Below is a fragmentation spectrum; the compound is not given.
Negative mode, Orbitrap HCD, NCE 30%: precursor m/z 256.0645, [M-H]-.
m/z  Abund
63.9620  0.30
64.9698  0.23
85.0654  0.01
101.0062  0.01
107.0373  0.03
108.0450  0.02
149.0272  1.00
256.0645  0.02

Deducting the [M-H]- adduct from the precursor gives 256.0645 + 1.0073 = 257.0718 Da.
Within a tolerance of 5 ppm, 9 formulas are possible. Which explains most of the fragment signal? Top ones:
C11H15NO4S -1.6 ppm, 100%
C12H8FN5O +1.9 ppm, 66%
C9H9F2N5O2 -2.5 ppm, 66%
Flag: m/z 63.9620 has no C12H8FN5O-derived formula; C11H15NO4S gives O2S-.
Of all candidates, C11H15NO4S explains the product ions best (-1.6 ppm, RDBE 5).
So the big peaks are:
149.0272 C5H9O3S-, loss of C6H5NO
64.9698 HO2S-, loss of C11H13NO2
63.9620 O2S-, loss of C11H14NO2
The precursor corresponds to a C11H15NO4S species with structure O=S(=O)(CC1CCCO1)Nc1ccccc1O.
